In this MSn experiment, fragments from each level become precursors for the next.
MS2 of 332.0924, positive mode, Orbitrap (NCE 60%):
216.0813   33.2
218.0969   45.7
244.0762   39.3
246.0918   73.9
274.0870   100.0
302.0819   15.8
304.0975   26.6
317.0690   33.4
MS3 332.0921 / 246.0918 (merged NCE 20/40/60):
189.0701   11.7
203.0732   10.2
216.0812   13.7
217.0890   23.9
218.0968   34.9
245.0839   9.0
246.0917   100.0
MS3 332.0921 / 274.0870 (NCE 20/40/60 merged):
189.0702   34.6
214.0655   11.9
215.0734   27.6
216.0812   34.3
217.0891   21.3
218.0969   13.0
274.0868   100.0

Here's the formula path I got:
C20H14NO4+, minus C3H2O3 gives C17H12NO+
C20H14NO4+, minus C2H2O2 gives C18H12NO2+
{"adduct": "[M]+", "formula": "C20H14NO4+", "class": "Quaternary benzophenanthridine alkaloids", "np_class": "Alkaloids / Tyrosine alkaloids / Isoquinoline alkaloids", "name": "Sanguinarine", "smiles": "C[n+]1cc2c3c(ccc2c2ccc4cc5c(cc4c21)OCO5)OCO3", "reported_from": "Chelidonium majus, Sanguinaria canadensis, Papaver somniferum, Eschscholzia californica, among others"}
